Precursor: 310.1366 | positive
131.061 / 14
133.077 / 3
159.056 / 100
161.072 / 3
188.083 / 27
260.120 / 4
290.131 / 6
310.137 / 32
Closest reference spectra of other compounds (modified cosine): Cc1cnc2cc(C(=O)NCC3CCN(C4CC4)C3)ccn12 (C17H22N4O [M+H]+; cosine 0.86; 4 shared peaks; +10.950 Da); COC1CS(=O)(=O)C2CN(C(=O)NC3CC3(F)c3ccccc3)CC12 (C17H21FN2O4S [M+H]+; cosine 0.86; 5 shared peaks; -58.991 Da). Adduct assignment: [M+H]+. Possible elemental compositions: C15H17F2N3O2 (+1.4 ppm), C12H24ClN3O2S (+5.0 ppm), C10H20FN5O3S (+7.2 ppm); 30 CHNOPSFCl formulas within 10 ppm. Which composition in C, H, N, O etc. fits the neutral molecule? C15H17F2N3O2. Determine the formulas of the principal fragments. 290.131 C15H17FN3O2+. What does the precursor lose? FH (hydrogen fluoride) to 290.131. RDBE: 8. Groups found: amide, alcohol, benzene ring, piperidine, imidazole. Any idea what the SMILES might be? Cn1cnc2cc(C(=O)N3CCC(F)(F)C(CO)C3)ccc21. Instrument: Bruker timsTOF Pro 2. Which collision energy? 40 eV. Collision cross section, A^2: 173.8.
